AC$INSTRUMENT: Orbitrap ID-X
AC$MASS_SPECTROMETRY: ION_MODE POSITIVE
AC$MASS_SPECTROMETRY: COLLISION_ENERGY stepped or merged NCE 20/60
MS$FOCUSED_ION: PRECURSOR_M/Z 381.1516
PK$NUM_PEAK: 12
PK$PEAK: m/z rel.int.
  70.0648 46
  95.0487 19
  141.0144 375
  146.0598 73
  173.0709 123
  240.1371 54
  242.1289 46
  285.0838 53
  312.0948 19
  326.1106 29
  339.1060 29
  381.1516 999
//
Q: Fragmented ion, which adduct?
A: [M+H]+
Q: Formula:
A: C21H18F2N4O
Q: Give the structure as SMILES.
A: O=C(Nc1ccc(-c2ccc(N3CCCC3)nn2)cc1)c1ccc(F)cc1F
